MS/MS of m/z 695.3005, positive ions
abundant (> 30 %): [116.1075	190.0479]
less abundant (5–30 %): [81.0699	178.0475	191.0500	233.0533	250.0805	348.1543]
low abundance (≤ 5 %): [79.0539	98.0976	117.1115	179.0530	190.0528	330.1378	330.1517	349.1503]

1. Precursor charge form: [2M+H]+
2. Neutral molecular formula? C15H20F3N3O3
3. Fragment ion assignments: 233.0533 C9H8F3N2O2+; 190.0479 C8H7F3NO+; 178.0475 C7H7F3NO+; 116.1075 C6H14NO+; 81.0699 C6H9+
4. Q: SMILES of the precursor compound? OCC1CCC(NC(=O)NCc2ccc(OCC(F)(F)F)nc2)C1
5. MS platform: Bruker timsTOF Pro 2
6. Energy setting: 60 eV
7. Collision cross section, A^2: 254.4
